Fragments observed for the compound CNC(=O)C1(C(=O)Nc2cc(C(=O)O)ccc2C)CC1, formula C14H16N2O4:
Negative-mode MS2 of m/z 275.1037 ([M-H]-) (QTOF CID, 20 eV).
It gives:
high [> 30 %]: 174.0923 [C11H12NO-], 176.0351 [C9H6NO3-], 275.1041 [C14H15N2O4-] | mid [5–30 %]: 106.0668 [C7H8N-], 150.0559 [C8H8NO2-], 231.1144 [C13H15N2O2-] | low [≤ 5 %]: 98.0614 [C5H8NO-], 132.0452 [C8H6NO-], 156.0817 [C11H10N-], 218.0811 [C12H12NO3-]
Ion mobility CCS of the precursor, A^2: 165.1
